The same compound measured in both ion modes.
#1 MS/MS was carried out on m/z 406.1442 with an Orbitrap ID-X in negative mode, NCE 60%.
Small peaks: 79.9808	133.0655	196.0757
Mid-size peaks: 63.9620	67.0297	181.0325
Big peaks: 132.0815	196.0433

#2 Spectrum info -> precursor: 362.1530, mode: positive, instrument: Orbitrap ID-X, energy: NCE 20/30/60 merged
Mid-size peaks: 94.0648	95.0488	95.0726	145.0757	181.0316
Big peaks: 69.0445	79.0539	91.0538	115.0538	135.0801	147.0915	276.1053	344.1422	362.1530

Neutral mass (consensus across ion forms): 361.1460 from 406.1442 as [M+HCOO]-; 361.1457 from 362.1530 as [M+H]+
formula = C18H23N3O3S
fragments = from the [M+H]+ precursor, 344.1422 C18H22N3O2S+, 276.1053 C15H18NO2S+, 115.0538 C9H7+, 79.0539 C6H7+, 69.0445 C3H5N2+
smiles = O=S(=O)(NC1CC(Cn2cccn2)CC1O)c1cccc(C2CC2)c1
